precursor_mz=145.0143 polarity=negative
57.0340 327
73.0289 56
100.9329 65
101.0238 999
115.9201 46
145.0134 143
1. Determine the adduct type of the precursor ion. [M-H]-
2. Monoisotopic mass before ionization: 146.0215
3. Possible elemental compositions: C5H6O5 (+0.4 ppm)
4. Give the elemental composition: C5H6O5
5. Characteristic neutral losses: CO2 (carbon dioxide) to 101.0238
6. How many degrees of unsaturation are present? 3
7. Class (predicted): Keto acids and derivatives
8. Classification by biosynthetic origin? Fatty acids / Fatty Acids and Conjugates / Dicarboxylic acids
9. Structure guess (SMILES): C(=O)(O)C(=O)CCC(=O)O
10. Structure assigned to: 2-ketoglutaric acid
11. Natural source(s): Caenorhabditis elegans, Oryza sativa, Homo sapiens, Streptomyces venezuelae, among others
12. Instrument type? Orbitrap ID-X
13. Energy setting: 20% (normalized)
